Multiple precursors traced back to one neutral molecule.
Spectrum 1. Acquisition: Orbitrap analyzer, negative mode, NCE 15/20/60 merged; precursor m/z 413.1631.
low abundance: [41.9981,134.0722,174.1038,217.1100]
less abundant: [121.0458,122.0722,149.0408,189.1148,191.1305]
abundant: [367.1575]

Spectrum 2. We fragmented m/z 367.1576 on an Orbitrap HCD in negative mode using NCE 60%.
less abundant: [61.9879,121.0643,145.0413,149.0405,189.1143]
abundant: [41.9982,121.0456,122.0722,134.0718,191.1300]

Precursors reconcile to 368.1649 from 413.1631 as [M+HCOO]-; 368.1649 from 367.1576 as [M-H]-.
{"formula": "C20H21FN4O2", "fragments": "from the [M-H]- precursor, 191.1300 C10H15N4-; 134.0718 C7H8N3-; 122.0722 C6H8N3-; 121.0456 C8H6F-; 41.9982 CNO-", "smiles": "Cc1c(C(=O)N2CCCC(c3n[nH]c(C4CC4)n3)C2)oc2ccc(F)cc12"}
